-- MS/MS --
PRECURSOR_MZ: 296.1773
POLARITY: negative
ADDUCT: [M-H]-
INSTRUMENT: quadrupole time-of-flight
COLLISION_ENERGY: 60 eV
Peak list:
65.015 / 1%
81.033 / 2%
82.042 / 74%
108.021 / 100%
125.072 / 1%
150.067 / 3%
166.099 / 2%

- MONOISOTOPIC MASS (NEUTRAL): 297.1841
- Candidate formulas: C18H23N3O (+1.6 ppm), C15H24FN3O2 (-2.3 ppm), C16H28NO2P (-4.0 ppm), C13H23F4N3 (+5.9 ppm), C11H20FN9 (+6.8 ppm); 16 CHNOPSFCl formulas within 10 ppm
- State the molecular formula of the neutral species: C18H23N3O
- Fragmentation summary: 108.021 C4H2N3O-, 82.042 C3H4N3-
- Which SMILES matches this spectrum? C1CCc2ccccc2C1n1nccc1NC(=O)C(C)CC
